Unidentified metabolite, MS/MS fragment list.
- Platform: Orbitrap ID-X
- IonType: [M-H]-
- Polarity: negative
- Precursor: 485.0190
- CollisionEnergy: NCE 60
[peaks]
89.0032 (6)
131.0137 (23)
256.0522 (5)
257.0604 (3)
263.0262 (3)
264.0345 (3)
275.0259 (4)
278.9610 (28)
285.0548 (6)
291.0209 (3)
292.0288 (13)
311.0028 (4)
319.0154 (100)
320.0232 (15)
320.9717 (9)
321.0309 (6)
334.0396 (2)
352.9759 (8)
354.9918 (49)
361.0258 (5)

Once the [M-H]- adduct is accounted for, M = 485.0190 + 1.0073 = 486.0263 Da.
Of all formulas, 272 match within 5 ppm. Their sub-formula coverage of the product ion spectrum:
C18H11ClN8O5S +0.2 ppm, 100%
C21H12FN2O9P -0.3 ppm, 100%
C17H11N8O6PS +0.6 ppm, 100%
C25H17Cl2FO3S +0.7 ppm, 100%
C24H16Cl2O7 -2.1 ppm, 100%
Result: C24H16Cl2O7 (-2.1 ppm, RDBE 16). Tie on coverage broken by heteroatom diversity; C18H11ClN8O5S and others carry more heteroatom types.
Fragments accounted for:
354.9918 C19H9Cl2O3-, loss of C5H6O4
352.9759 C19H7Cl2O3-, loss of C5H8O4
320.9717 C15H7Cl2O4-, loss of C9H8O3
278.9610 C13H5Cl2O3-, loss of C11H10O4
131.0137 C8H3O2-, loss of C16H12Cl2O5
89.0032 C6HO-, loss of C18H14Cl2O6
For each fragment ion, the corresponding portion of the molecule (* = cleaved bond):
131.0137 *C(*)c1ccccc1C(=O)O
What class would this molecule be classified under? 1-benzopyrans
Confirmed: CC(=O)Oc1cc2c(cc1Cl)C(c1ccccc1C(=O)O)c1cc(Cl)c(OC(C)=O)cc1O2 (C24H16Cl2O7).
